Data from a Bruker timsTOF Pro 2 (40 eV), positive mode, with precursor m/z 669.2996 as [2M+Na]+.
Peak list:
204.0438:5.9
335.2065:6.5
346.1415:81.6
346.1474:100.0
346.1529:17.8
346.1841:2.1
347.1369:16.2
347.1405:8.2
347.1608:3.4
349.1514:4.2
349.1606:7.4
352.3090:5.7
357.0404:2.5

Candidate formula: C17H25NO3S. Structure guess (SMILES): CC(C)CS(=O)(=O)CC(=O)NC1CCCCc2ccccc21.
